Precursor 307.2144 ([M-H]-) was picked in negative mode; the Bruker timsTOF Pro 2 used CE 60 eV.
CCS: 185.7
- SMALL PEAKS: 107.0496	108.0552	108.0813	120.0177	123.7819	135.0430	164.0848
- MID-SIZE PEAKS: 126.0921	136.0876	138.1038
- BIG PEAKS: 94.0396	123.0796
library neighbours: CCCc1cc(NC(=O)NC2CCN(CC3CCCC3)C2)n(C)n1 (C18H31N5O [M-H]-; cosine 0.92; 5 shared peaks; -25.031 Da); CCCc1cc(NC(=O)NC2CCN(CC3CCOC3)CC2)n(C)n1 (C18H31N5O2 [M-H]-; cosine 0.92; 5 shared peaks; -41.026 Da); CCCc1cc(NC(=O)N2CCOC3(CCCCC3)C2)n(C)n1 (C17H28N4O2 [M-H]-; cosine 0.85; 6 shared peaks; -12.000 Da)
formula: C16H28N4O2
smiles: CC1(C)CN(C(=O)Nc2cc(CCC)nn2C)CC(C)(C)O1
name: 2,2,6,6-tetramethyl-N-(1-methyl-3-propyl-1H-pyrazol-5-yl)morpholine-4-carboxamide
